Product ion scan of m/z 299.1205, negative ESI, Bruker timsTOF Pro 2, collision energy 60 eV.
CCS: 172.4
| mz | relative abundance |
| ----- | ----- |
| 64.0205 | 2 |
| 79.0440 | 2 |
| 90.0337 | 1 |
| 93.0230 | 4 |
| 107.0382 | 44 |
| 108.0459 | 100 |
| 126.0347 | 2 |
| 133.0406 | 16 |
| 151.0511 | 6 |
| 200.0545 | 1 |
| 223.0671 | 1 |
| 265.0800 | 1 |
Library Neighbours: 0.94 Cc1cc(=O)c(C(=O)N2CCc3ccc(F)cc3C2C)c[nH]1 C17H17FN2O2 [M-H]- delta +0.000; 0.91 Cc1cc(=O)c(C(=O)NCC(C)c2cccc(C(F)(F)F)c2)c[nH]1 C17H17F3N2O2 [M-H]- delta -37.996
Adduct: [M-H]-
Neutral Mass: 300.1274
Candidate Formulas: C19H21ClO (-1.1 ppm), C17H17FN2O2 (+1.2 ppm), C12H20F4N2S (-1.9 ppm); 36 CHNOPSFCl formulas within 10 ppm
Formula: C17H17FN2O2
Rdbe: 10
Smiles: Cc1cc(=O)c(C(=O)N2Cc3cc(F)ccc3CC2C)c[nH]1
